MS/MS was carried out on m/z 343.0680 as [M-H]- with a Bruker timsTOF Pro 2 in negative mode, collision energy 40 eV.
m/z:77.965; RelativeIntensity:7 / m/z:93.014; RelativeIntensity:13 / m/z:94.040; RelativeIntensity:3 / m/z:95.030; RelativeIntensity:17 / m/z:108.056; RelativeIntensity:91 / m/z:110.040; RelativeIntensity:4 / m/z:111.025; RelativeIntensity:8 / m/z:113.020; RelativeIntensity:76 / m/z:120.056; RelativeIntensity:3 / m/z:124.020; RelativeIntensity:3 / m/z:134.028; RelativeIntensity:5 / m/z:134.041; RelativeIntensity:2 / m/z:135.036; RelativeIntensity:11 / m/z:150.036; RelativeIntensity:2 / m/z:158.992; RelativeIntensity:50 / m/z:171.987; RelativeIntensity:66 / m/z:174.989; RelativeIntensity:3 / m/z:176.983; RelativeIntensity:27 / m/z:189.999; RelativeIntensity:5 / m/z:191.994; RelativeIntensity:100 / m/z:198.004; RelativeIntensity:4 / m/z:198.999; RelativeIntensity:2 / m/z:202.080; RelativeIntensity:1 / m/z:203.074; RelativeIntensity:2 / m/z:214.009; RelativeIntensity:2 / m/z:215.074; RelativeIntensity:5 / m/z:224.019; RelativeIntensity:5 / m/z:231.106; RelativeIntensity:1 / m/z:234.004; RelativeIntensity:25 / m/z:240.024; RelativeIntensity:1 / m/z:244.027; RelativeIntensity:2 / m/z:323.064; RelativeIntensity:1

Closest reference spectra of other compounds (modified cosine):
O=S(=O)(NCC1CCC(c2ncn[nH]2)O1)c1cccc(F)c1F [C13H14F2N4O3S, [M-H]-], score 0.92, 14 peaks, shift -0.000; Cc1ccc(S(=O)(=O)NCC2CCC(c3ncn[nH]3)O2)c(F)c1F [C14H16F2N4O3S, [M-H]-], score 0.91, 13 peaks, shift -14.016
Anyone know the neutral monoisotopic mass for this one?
344.0755
Determine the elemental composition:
C13H14F2N4O3S
Deduced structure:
O=S(=O)(NCC1CCC(c2ncn[nH]2)O1)c1ccc(F)cc1F
